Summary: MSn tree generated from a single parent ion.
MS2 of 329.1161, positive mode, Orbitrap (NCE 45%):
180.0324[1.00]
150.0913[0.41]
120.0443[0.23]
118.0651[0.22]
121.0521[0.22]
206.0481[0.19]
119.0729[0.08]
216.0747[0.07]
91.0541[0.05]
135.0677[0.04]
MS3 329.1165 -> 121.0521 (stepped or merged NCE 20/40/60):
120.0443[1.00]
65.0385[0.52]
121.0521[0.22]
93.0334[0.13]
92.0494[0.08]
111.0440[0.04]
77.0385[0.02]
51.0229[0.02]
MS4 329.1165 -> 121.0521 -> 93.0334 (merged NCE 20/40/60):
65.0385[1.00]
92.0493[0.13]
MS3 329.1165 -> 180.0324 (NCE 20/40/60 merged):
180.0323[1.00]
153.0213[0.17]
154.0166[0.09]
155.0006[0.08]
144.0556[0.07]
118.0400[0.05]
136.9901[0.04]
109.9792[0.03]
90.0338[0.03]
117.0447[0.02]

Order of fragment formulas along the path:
C17H18ClN4O+ -(C9H11NO)-> C8H7ClN3+
Adduct	[M+H]+
Formula	C17H17ClN4O
Smiles	c1(N2CCN(c3ccccc3OC)CC2)ncc(C#N)cc1Cl
Name	5-chloro-6-[4-(2-methoxyphenyl)piperazin-1-yl]pyridine-3-carbonitrile
